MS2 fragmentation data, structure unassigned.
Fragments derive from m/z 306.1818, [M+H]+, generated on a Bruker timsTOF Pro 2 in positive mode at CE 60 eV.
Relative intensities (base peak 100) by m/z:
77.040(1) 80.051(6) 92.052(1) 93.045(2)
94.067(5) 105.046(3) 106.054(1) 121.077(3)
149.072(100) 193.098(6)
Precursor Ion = C16H24N3O3+
Formula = C16H23N3O3
Rdbe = 7
Smiles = CC1Cc2c(C(=O)N3CC(O)(C4CC4)C3)nn(C)c2C(C)O1
Name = rac-3-cyclopropyl-1-[(5R,7S)-1,5,7-trimethyl-1H,4H,5H,7H-pyrano[3,4-c]pyrazole-3-carbonyl]azetidin-3-ol
